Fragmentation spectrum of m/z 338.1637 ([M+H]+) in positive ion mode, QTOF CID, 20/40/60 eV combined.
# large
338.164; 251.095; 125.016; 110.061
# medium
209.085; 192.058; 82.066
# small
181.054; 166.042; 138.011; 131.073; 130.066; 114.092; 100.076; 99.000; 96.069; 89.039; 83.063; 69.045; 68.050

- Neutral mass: 337.1557
- Formulas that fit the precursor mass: C17H24ClN3O2 (+2.1 ppm), C12H24ClF4N3O (+6.0 ppm), C11H24F4N3O2P (+6.5 ppm), C10H18F3N9O (-6.6 ppm), C14H25ClF5N (-9.3 ppm); 39 CHNOPSFCl formulas within 10 ppm
- Candidate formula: C17H24ClN3O2
- Fragment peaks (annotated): 251.095 C13H16ClN2O+, 209.085 C11H14ClN2+, 192.058 C11H11ClN+, 125.016 C7H6Cl+, 110.061 C6H8NO+, 100.076 C5H10NO+, 82.066 C5H8N+
- What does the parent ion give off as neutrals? C4H9NO (morpholine) to 251.095
- What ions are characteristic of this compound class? 125.016 = chlorobenzyl; 100.076 = methylene-morpholinium
- How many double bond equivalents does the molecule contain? 7
- What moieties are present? lactam; secondary amine; tertiary amine; benzene ring; morpholine; aryl chloride
- Chemical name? 4-{[(2-chlorophenyl)methyl]amino}-1-[2-(morpholin-4-yl)ethyl]pyrrolidin-2-one
- SMILES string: N1(CCN2CC(NCc3ccccc3Cl)CC2=O)CCOCC1
